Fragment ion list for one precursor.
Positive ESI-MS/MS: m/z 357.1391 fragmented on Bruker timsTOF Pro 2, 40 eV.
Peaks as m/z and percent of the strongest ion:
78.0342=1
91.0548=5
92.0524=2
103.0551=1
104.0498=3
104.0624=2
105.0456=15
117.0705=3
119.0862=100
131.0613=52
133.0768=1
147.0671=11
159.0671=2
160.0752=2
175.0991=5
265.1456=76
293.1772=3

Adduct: [M+H]+
Formula: C18H20N4O2S
Groups: benzene ring, pyridine
Smiles: CCn1c(-c2ccccn2)nnc1S(=O)(=O)Cc1ccc(C)c(C)c1
Name: 2-{5-[(3,4-dimethylphenyl)methanesulfonyl]-4-ethyl-4H-1,2,4-triazol-3-yl}pyridine
